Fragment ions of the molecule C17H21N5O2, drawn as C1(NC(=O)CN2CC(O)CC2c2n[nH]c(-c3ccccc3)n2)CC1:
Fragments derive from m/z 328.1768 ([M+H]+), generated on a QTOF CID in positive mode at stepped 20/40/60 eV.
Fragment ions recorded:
LARGE (over 30%): 172.088 [C10H10N3+]	243.125 [C13H15N4O+]	328.177 [C17H22N5O2+]
MEDIUM (5 to 30%): 80.050 [C5H6N+]	104.050	146.072 [C8H8N3+]	183.113 [C9H15N2O2+]	196.088 [C12H10N3+]	225.115 [C13H13N4+]
SMALL (up to 5%): 78.035 [C5H4N+]	98.061 [C5H8NO+]	119.061 [C7H7N2+]	165.103 [C9H13N2O+]	186.103 [C11H12N3+]	198.104 [C12H12N3+]
Ion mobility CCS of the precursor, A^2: 182.3
